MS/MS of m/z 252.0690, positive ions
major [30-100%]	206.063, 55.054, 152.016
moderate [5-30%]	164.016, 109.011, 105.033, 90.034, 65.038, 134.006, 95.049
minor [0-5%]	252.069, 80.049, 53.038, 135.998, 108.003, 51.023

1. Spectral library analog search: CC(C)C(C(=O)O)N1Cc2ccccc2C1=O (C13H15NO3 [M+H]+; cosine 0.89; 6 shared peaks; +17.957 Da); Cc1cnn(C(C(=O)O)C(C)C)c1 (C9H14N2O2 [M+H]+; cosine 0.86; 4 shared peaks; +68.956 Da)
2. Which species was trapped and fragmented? [M+H]+
3. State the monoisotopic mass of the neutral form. 251.0616
4. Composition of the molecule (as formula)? C12H13NO3S
5. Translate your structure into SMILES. CC(C)C(C(=O)O)n1sc2ccccc2c1=O
6. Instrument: Orbitrap ID-X, MSn scans merged into one pseudo-MS2
7. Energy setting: merged NCE 20/30/40/60
